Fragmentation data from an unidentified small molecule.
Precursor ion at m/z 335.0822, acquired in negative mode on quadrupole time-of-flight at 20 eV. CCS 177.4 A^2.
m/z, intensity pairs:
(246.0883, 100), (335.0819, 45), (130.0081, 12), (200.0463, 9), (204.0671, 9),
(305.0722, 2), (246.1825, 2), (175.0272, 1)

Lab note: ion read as [M-H]-, so M = 335.0822 + 1.0073 = 336.0895 Da.
93 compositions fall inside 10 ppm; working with C14H16N4O4S (+0.7 ppm; RDBE 9).
Proposed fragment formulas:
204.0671 C11H10NO3-, loss of C3H5N3OS
130.0081 C3H4N3OS-, loss of C11H11NO3
The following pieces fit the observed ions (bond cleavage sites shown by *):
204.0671 *C(=O)CNC(=O)c1ccccc1OCC
130.0081 *Nc1nnc(CO)s1
The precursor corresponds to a C14H16N4O4S species with structure CCOc1ccccc1C(=O)NCC(=O)Nc1nnc(CO)s1.
